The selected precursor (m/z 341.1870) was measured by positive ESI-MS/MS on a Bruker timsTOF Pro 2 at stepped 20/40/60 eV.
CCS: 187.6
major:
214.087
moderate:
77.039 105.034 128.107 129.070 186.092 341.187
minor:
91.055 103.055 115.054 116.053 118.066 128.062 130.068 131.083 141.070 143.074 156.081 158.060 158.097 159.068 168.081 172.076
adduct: [M+H]+
formula: C20H24N2O3
smiles: O=C(CCCc1ncc(-c2ccccc2)o1)N1CCOC2CCCC21
